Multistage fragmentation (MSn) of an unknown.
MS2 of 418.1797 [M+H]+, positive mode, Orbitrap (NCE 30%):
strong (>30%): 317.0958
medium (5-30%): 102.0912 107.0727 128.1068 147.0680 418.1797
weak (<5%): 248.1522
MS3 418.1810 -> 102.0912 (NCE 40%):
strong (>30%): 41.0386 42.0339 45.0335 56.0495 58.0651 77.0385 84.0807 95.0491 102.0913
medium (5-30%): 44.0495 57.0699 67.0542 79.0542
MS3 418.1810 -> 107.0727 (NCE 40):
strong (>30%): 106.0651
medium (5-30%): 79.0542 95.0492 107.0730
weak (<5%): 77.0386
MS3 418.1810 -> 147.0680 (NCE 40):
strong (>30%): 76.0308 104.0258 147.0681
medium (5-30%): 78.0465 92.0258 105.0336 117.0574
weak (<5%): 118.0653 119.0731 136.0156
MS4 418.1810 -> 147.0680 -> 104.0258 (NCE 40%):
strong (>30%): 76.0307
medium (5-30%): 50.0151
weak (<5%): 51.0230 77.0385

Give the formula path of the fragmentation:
C21H28N3O4S+ -(C16H16N2O3S)-> C5H12NO+
C21H28N3O4S+ -(C14H19N2O4S)-> C7H9N+
C21H28N3O4S+ -(C12H19N2O3S)-> C9H9NO+ -(C2H5N)-> C7H4O+
Chemical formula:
C21H27N3O4S
What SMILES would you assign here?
CC1CN(CCNC(=O)c2cccc(S(=O)(=O)N(C)c3ccccc3)c2)CCO1
